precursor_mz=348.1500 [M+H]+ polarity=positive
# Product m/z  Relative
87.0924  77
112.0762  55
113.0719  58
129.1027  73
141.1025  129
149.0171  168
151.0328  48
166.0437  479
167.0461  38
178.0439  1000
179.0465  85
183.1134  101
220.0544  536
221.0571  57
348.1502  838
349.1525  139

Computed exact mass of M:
347.1416
Formula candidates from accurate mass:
C14H15F2N9 (+2.5 ppm), C16H21N5O2S (+3.2 ppm), C12H25Cl2F2N5 (-8.0 ppm); 63 CHNOPSFCl formulas within 10 ppm
Elemental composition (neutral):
C16H21N5O2S
Determine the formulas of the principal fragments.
220.0544 C10H10N3OS+, 183.1134 C9H15N2O2+, 178.0439 C8H8N3S+, 166.0437 C7H8N3S+, 149.0171 C7H5N2S+, 141.1025 C7H13N2O+, 129.1027 C6H13N2O+, 87.0924 C4H11N2+
Suggested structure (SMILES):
c1nc(NCCC(=O)N2CCN(C(C)=O)CC2)c2c(C)csc2n1
Instrument:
Bruker timsTOF Pro 2
CE:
stepped 20/40/60 eV
Collision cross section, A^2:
177.2
